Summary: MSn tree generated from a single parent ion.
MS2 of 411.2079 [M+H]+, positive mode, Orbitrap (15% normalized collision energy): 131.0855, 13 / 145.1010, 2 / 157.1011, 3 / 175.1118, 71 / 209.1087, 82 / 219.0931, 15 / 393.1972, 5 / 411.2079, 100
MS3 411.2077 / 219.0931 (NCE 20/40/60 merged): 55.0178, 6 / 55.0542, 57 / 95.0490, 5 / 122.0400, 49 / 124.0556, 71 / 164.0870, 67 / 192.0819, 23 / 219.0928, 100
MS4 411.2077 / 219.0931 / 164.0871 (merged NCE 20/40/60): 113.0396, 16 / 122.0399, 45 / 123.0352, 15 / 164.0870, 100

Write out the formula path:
C24H28FN2O3+, minus C12H16O2 gives C12H12FN2O+, minus C2HNO gives C10H11FN+
{"formula": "C24H27FN2O3", "smiles": "Cc1ccccc1C1(C(=O)NC2CCCN(c3ccccc3F)C2=O)CCOCC1"}
